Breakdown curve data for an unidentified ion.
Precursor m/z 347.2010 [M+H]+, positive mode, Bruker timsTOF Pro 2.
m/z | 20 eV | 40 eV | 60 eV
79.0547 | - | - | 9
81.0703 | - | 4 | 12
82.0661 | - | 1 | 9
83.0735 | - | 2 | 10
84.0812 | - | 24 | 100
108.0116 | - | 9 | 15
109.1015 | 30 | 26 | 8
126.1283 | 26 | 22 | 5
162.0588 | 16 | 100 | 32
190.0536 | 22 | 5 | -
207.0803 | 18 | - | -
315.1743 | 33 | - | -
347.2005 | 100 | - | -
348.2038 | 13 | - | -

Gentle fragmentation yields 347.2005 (C16H31N2O4S+) as the main ion, while stronger fragmentation makes 84.0812 (C5H10N+) the main ion.
Exercise: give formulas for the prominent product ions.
315.1743 C15H27N2O3S+, 190.0536 C7H12NO3S+, 162.0588 C6H12NO2S+, 126.1283 C8H16N+, 109.1015 C8H13+, 108.0116 C2H6NO2S+, 84.0812 C5H10N+, 81.0703 C6H9+
Candidate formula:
C16H30N2O4S
Best-matching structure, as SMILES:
CCC1(CC)C(NC(=O)C2CCCN(S(C)(=O)=O)C2)CC1OC
